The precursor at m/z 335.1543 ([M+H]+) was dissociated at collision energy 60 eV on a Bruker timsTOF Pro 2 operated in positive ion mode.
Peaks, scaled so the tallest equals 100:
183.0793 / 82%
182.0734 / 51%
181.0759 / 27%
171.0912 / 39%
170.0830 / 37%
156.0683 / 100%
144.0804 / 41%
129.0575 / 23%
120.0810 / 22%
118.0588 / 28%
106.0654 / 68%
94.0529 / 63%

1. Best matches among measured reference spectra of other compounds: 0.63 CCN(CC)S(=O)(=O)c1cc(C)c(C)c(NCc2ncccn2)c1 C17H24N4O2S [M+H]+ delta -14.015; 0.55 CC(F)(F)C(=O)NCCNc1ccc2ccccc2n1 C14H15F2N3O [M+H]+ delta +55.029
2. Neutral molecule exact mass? 334.1463
3. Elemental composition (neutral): C16H22N4O2S
4. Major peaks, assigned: 181.0759 C12H9N2+, 120.0810 C8H10N+, 106.0654 C7H8N+, 94.0529 C5H6N2+
5. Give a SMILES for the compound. Cc1ccc(S(=O)(=O)N(C)C(C)C)cc1NCc1ncccn1
